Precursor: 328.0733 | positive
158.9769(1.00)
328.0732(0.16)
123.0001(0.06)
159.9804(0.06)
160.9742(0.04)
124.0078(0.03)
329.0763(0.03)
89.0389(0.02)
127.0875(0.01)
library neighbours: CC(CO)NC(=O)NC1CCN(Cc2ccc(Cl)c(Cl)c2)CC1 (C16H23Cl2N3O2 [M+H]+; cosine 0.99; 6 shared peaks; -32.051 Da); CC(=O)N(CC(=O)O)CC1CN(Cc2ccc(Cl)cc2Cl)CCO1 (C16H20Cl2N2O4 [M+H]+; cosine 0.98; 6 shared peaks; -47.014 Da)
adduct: [M+H]+
candidate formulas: C9H10FN9O2S (-0.6 ppm), C13H15Cl2N5O (+2.0 ppm), C10H19Cl2N5OS (-8.3 ppm); 77 CHNOPSFCl formulas within 10 ppm
formula: C13H15Cl2N5O
fragments: 158.9769 C7H5Cl2+, 124.0078 C7H5Cl+, 123.0001 C7H4Cl+
groups: benzene ring; aryl chloride
smiles: Clc1ccc(Cn2nnnc2N2CCCOCC2)c(Cl)c1
instrument: Bruker timsTOF Pro 2
collision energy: stepped 20/40/60 eV
ccs: 169.7
